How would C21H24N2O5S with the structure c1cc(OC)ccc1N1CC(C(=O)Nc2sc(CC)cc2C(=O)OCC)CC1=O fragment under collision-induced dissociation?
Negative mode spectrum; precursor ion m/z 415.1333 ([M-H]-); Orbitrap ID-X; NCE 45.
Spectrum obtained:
(234.0220, 100%) [C11H8NO3S-]
(280.0640, 97%) [C13H14NO4S-]
(152.0167, 90%) [C7H6NOS-]
(204.0656, 54%) [C11H10NO3-]
(208.0428, 41%) [C10H10NO2S-]
(207.0349, 28%)
(206.0273, 23%) [C10H8NO2S-]
(198.0577, 16%)
(251.0249, 14%)
(176.0710, 13%) [C10H10NO2-]
(220.0429, 12%) [C11H10NO2S-]
(252.0326, 12%) [C11H10NO4S-]
